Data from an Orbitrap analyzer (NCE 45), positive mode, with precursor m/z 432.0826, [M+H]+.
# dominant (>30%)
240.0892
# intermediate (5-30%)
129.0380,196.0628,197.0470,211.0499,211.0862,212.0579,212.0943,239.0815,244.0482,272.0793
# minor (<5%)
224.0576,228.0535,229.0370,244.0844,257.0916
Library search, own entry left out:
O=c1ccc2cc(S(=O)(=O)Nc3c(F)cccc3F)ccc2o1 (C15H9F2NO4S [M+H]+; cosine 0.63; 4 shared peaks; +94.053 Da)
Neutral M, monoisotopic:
431.0751
Which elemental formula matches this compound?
C20H15F2N3O4S
Translate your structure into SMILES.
O1c2ccc(S(=O)(=O)Nc3cc(F)ccc3F)cc2C(=O)N(CC)c2ncccc21
